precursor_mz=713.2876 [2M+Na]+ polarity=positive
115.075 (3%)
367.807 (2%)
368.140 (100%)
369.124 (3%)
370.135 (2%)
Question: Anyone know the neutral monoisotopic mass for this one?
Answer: 345.1489
Question: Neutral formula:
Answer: C18H20FN3O3
Question: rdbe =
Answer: 10
Question: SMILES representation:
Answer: C1CN(c2ccc(OC)cn2)CCN1C(=O)c1ccc(F)c(OC)c1
Question: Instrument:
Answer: Bruker timsTOF Pro 2
Question: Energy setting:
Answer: stepped 20/40/60 eV
Question: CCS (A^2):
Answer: 267.2
